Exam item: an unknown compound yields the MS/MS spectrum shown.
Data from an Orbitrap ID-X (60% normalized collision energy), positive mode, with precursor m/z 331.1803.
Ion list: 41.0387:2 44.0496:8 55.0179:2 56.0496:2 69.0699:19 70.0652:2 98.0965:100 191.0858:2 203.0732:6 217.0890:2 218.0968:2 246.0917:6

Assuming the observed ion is [M+H]+, M is 331.1803 - 1.0073 = 330.1730 Da.
Candidates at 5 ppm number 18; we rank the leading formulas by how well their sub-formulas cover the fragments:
C14H23F5N2O -0.1 ppm, 100%
C22H22N2O -0.6 ppm, 100%
C14H26N4O3S +1.4 ppm, 99%
Equal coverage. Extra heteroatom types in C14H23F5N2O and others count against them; C22H22N2O stands (-0.6 ppm, RDBE 13).
Product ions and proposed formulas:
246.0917 C17H12NO+, loss of C5H11N
203.0732 C15H9N+, loss of C7H14NO
98.0965 C6H12N+, loss of C16H11NO
69.0699 C5H9+, loss of C17H14N2O
44.0496 C2H6N+, loss of C20H17NO
Explained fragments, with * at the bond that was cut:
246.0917 *CCc1cc2cc(-c3ccc(C#N)cc3)ccc2o1
98.0965 *CN1CCCC1C
69.0699 *CCCC(*)C
The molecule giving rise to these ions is CC1CCCN1CCc1cc2cc(-c3ccc(C#N)cc3)ccc2o1 (C22H22N2O).
